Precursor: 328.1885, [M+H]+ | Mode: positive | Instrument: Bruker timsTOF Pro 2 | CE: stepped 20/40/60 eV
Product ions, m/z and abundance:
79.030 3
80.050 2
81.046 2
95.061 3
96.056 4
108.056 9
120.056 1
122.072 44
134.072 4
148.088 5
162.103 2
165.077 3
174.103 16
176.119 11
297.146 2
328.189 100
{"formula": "C16H21N7O", "smiles": "CNC(=O)c1ccc(NCC2CCCN(c3ncccn3)C2)nn1"}
